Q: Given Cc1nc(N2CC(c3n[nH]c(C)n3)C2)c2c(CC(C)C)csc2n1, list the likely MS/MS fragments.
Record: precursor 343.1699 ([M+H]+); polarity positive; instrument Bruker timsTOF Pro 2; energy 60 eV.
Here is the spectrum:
Mid, 5-30%: m/z 204.059; 234.106; 163.034; 149.019; 178.059; 205.074
High, above 30% of base peak: m/z 190.044; 164.041
CCS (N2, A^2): 186.2
